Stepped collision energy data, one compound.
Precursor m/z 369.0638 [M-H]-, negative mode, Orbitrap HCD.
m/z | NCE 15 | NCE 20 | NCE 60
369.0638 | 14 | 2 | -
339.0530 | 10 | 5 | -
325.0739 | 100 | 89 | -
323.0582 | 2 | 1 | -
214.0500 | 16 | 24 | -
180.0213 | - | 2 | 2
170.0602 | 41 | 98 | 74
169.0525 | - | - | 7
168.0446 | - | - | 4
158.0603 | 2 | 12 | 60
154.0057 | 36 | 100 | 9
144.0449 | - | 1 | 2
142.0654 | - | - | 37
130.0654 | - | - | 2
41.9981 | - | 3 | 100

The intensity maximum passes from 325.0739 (C18H14ClN2O2-) at low energy to 41.9981 (CNO-) at high energy.
Suggest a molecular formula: C19H15ClN2O4
Structure, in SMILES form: O=C(NC(Cc1cc(=O)[nH]c2ccccc12)C(=O)O)c1ccc(Cl)cc1
Compound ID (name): rebamipide
